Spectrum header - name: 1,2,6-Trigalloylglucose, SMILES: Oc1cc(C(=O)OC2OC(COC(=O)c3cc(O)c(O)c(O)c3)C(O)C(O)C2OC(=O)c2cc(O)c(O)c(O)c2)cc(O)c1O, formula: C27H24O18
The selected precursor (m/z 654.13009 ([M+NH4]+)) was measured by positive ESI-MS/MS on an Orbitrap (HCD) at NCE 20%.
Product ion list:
<pre>
153.01834	1.000
237.03972	0.208
261.03918	0.030
279.05075	0.060
297.06091	0.120
449.07150	0.281
467.08197	0.239
</pre>
